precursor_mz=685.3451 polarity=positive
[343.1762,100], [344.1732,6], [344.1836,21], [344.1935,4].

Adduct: [2M+H]+
Formula: C18H22N4O3
Fragments: 343.1762 C18H23N4O3+
Rdbe: 10
Instrument: Bruker timsTOF Pro 2
Collision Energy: 20 eV
Ccs: 244.8
